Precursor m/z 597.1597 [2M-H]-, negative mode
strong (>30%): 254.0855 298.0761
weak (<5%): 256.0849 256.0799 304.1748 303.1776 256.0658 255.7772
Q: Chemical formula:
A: C13H17NO5S
Q: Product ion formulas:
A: 298.0761 C13H16NO5S-, 254.0855 C12H16NO3S-
Q: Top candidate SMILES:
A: COCC1CC(OC)CN1C(=O)c1ccc(C(=O)O)s1
Q: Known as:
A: 5-[(2S,4S)-4-methoxy-2-(methoxymethyl)pyrrolidine-1-carbonyl]thiophene-2-carboxylic acid
Q: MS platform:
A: Bruker timsTOF Pro 2
Q: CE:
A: 20 eV
Q: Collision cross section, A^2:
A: 233.3
